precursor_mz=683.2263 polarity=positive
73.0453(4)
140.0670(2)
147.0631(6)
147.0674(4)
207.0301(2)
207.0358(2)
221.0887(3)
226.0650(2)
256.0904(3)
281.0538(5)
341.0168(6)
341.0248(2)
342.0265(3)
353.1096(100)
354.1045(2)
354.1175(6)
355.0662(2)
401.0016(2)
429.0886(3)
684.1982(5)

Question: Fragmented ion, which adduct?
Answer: [2M+Na]+
Question: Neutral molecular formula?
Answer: C15H17F3N2O3
Question: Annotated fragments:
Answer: 221.0887 C12H11F2N2+
Question: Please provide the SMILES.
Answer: N(CC(=O)O)C1(C)CCN(C(=O)c2cccc(C(F)(F)F)c2)C1
Question: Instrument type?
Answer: Bruker timsTOF Pro 2
Question: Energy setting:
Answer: 20/40/60 eV combined
Question: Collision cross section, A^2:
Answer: 241.4
